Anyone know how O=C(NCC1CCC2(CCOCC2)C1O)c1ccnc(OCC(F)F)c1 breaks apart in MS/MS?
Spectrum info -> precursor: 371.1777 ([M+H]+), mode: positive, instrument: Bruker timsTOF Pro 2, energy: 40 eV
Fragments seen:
Masse 371.180 Int. 20,
Masse 215.064 Int. 34,
Masse 203.063 Int. 33,
Masse 186.037 Int. 100,
Masse 158.042 Int. 15,
Masse 151.112 Int. 12,
Masse 133.102 Int. 35,
Masse 121.101 Int. 10,
Masse 107.086 Int. 46,
Masse 105.070 Int. 33,
Masse 91.055 Int. 22,
Masse 79.054 Int. 14
